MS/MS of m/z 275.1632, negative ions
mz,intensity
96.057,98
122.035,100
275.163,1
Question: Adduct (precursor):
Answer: [M-H]-
Question: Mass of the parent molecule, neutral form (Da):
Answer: 276.1699
Question: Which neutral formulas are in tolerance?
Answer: C13H20N6O (+2.2 ppm), C13H28N2S2 (+3.9 ppm), C18H22F2 (+5.5 ppm); 13 CHNOPSFCl formulas within 10 ppm
Question: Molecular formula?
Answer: C13H20N6O
Question: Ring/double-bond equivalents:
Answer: 7
Question: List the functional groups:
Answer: urea, pyrazole
Question: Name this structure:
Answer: 3-[1-(butan-2-yl)-5-methyl-1H-pyrazol-4-yl]-1-(3-methyl-1H-pyrazol-5-yl)urea
Question: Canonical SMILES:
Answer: CCC(C)n1ncc(NC(=O)Nc2cc(C)n[nH]2)c1C
Question: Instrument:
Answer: Bruker timsTOF Pro 2
Question: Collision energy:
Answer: 20/40/60 eV combined
Question: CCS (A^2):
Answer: 173.8
